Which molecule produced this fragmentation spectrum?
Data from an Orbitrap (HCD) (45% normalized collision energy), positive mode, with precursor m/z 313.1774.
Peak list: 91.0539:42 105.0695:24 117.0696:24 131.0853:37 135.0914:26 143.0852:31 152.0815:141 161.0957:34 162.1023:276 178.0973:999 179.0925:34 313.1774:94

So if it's [M+H]+, the molecule itself is 313.1774 - 1.0073 = 312.1701 Da.
Exam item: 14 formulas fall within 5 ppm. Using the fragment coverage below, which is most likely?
C8H22ClFN10 -0.1 ppm, 84%
C18H23F3O +0.1 ppm, 12%
C16H20N6O +0.8 ppm, 100%
C13H21FN6O2 -2.8 ppm, 100%
C14H25N4O2P -4.4 ppm, 100%
Rather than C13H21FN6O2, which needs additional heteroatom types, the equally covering C16H20N6O is selected (+0.8 ppm, RDBE 10).
Fragment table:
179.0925 C8H11N4O+, loss of C8H10N2
178.0973 C9H12N3O+, loss of C7H9N3
162.1023 C9H12N3+, loss of C7H9N3O
152.0815 C7H10N3O+, loss of C9H11N3
Annotated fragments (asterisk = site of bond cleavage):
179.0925 *Oc1ccnc(N2CCN(*)CC2)n1
178.0973 *CCN(CC*)c1nccc(OC)n1
What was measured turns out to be COc1ccnc(N2CCN(c3cc(C4CC4)ncn3)CC2)n1, i.e. C16H20N6O.
